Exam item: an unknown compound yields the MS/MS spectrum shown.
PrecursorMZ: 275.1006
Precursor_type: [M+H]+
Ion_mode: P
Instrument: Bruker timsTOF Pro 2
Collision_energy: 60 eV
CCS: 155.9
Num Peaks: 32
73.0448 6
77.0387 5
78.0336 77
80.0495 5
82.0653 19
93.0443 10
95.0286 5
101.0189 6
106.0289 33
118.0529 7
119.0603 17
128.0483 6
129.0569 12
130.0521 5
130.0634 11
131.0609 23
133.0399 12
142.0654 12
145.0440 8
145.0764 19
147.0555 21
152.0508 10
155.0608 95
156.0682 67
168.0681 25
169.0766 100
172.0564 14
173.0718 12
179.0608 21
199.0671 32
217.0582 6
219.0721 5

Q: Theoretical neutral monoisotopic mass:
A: 274.0929
Q: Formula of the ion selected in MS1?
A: C12H14F3N2O2+
Q: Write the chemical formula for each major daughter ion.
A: 199.0671 C12H8FN2+, 156.0682 C10H8N2+, 155.0608 C10H7N2+, 106.0289 C6H4NO+, 78.0336 C5H4N+
Q: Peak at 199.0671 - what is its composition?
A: C12H8FN2+
Q: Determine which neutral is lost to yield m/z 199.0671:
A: F2H6O2
Q: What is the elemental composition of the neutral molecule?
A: C12H13F3N2O2
Q: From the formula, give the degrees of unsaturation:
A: 6
Q: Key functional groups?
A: carboxylic acid; aniline nitrogen; pyridine; pyrrolidine; trifluoromethyl
Q: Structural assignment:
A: O=C(O)c1cccnc1N1CCC(CC(F)(F)F)C1
